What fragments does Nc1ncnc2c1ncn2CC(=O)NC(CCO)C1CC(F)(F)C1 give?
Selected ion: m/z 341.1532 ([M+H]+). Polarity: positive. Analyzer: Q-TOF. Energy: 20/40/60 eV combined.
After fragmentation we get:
109.045:0.05  136.062:0.44(C5H6N5+)  148.062:0.27(C6H6N5+)  175.073:0.09(C7H7N6+)  176.059:0.06  193.084:0.08(C7H9N6O+)  323.143:0.05(C14H17F2N6O+)  341.155:1.00(C14H19F2N6O2+)
